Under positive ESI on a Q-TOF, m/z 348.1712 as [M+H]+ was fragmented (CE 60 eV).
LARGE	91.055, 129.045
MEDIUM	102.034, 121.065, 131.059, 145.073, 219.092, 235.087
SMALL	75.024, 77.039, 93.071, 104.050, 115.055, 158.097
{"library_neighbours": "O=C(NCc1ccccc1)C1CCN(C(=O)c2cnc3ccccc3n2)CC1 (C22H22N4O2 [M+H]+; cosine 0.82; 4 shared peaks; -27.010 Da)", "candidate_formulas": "C14H26F4NO2P (+0.6 ppm), C21H21N3O2 (+1.6 ppm), C15H23F2N3O4 (-5.0 ppm), C11H27FN3O6P (+5.1 ppm); 51 CHNOPSFCl formulas within 10 ppm", "formula": "C21H21N3O2", "fragments": "131.059 C8H7N2+, 129.045 C8H5N2+, 91.055 C7H7+", "diagnostic_ions": "91.055 = benzyl/tropylium, 77.039 = phenyl", "smiles": "COc1ccccc1CC1CCCN1C(=O)c1cnc2ccccc2n1"}
